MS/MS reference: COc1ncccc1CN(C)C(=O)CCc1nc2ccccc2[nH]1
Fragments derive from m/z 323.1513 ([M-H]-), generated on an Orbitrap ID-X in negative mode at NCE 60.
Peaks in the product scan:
m/z	84.0450	107.0370	117.0452	121.0398	130.0528	131.0607	143.0607	144.0686	171.0555
Intensity	23	27	40	24	46	62	1000	27	147
